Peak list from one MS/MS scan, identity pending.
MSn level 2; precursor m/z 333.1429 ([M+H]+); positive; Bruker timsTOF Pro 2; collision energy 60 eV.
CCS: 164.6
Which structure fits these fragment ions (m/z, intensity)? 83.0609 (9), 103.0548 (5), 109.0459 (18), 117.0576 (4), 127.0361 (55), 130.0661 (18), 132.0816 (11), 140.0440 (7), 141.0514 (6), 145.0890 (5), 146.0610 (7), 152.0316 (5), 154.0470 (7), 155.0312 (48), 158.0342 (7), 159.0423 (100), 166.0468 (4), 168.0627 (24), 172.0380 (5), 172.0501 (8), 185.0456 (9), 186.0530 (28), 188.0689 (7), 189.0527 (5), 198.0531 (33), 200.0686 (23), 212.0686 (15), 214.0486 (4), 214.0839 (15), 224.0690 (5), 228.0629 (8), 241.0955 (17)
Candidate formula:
C15H19F3N2O3
Structure, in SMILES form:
FC(F)(F)c1ccccc1C(OC)C(=O)N1CCN(OC)CC1
